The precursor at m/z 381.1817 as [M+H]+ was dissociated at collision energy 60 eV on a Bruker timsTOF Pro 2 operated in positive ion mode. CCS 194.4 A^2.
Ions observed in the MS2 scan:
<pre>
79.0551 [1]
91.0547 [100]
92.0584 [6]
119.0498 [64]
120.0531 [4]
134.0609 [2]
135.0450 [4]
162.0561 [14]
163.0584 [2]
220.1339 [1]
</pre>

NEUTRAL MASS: 380.1736
FORMULA: C22H24N2O4
RDBE: 12
GROUPS: ester; amide; benzene ring; pyridine; piperidine
SMILES: C(=O)(c1cccc(COC(=O)c2cc3c([nH]c2=O)CCC3)c1)N1CCCCC1
